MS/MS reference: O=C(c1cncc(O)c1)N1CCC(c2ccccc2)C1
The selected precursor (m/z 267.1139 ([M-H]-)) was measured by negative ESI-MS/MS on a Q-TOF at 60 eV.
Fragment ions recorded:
163.051 3
161.037 5
149.035 12
147.020 8
133.043 7
122.025 6
119.026 71
116.051 4
108.045 6
94.030 100
93.022 98
92.015 5
66.034 5
CCS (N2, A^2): 172.8
